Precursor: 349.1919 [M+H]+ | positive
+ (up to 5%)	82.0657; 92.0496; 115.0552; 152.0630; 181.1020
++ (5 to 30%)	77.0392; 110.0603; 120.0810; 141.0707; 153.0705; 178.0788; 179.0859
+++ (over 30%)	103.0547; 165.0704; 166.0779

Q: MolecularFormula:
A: C22H24N2O2
Q: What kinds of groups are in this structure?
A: amide; benzene ring
Q: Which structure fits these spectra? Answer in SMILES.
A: Cc1noc(C)c1CCC(=O)NCC(c1ccccc1)c1ccccc1
Q: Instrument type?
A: Bruker timsTOF Pro 2
Q: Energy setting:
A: 60 eV
Q: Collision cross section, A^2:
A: 181.6
